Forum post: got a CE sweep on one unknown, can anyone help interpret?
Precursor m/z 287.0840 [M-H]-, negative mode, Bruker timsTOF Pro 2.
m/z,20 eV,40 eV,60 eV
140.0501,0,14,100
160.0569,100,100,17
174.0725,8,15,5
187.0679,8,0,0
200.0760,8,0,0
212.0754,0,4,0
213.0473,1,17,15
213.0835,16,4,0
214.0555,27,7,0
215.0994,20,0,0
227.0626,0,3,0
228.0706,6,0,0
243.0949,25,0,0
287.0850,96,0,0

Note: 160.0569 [C10H7FN-] is the top peak at low CE, replaced by 140.0501 [C10H6N-] once the energy is high.
{"fragments": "243.0949 C14H12FN2O-, 215.0994 C13H12FN2-, 214.0555 C12H7FN2O-, 213.0835 C13H10FN2-, 213.0473 C12H6FN2O-, 160.0569 C10H7FN-, 140.0501 C10H6N-", "formula": "C15H13FN2O3", "smiles": "Cc1cc(C(=O)NC2(C(=O)O)CC2)c2ccc(F)cc2n1", "name": "1-(7-fluoro-2-methylquinoline-4-amido)cyclopropane-1-carboxylic acid"}
